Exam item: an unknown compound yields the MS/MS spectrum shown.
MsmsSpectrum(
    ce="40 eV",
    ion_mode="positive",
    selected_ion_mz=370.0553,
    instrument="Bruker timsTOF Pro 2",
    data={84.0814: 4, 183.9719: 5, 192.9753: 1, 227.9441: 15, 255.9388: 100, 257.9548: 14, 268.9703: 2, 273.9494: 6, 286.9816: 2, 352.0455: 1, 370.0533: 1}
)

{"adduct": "[M+H]+", "formula": "C16H17Cl2N3OS", "groups": "amide; secondary amine; benzene ring; pyrrolidine; thiazole; aryl chloride", "smiles": "CNCC1CCN(C(=O)c2csc(-c3ccc(Cl)cc3Cl)n2)C1"}
